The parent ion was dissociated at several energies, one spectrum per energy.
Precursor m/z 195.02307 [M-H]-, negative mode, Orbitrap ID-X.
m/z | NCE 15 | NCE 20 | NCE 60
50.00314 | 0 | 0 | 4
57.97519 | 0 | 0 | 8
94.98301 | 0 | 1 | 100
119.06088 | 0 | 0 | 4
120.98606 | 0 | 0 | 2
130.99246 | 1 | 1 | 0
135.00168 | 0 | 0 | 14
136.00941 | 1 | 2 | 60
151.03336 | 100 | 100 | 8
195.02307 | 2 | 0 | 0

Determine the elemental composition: C8H8N2O2S
SMILES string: Cc1nn(C)c2sc(C(=O)O)cc12
